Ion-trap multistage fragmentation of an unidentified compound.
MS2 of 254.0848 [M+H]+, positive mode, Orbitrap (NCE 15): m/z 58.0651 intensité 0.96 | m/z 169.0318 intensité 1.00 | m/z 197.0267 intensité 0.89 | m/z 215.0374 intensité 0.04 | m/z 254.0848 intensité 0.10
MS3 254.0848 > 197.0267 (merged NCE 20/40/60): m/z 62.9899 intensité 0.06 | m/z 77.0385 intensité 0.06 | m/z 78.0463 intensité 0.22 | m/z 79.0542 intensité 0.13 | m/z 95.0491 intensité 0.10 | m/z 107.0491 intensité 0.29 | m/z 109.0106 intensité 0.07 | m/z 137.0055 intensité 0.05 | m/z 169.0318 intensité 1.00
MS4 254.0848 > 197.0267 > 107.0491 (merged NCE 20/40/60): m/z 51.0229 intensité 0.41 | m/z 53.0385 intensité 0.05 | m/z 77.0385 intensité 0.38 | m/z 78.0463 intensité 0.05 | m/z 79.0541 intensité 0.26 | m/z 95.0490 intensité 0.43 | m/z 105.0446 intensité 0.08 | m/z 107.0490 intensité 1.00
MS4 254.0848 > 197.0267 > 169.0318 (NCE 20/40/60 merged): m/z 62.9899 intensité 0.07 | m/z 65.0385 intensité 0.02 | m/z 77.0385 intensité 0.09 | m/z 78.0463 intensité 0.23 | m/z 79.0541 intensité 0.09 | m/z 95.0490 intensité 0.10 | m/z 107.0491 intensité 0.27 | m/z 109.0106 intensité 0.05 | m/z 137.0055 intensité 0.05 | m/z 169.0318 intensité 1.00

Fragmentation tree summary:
C12H16NO3S+ -(C3H7N)-> C9H9O3S+ -(CO)-> C8H9O2S+
Give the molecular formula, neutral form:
C12H15NO3S
Can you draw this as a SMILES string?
CS(=O)(=O)c1ccccc1CC(=O)NC1CC1
